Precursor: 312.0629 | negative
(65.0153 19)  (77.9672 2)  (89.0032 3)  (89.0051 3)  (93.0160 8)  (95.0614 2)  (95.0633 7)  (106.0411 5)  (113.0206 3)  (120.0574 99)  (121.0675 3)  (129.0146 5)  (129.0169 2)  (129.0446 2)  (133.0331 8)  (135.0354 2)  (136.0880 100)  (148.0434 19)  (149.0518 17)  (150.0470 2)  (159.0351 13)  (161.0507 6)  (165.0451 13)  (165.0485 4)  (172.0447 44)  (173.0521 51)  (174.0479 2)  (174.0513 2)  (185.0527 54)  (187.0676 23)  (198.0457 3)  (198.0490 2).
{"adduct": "[M-H]-", "candidate_formulas": "C13H13F2N3O2S (+1.7 ppm), C16H15N3S2 (-1.8 ppm), C8H8F5N7O (-2.8 ppm), C13H16FN3OS2 (-5.4 ppm), C13H10F3N3O3 (+8.8 ppm); 58 CHNOPSFCl formulas within 10 ppm", "formula": "C13H13F2N3O2S", "precursor_ion": "C13H12F2N3O2S-", "smiles": "CCc1cc(NS(=O)(=O)c2ccc(F)cc2F)nc(C)n1", "name": "N-(6-ethyl-2-methylpyrimidin-4-yl)-2,4-difluorobenzene-1-sulfonamide", "instrument": "Bruker timsTOF Pro 2", "collision_energy": "60 eV", "ccs": "167.1"}
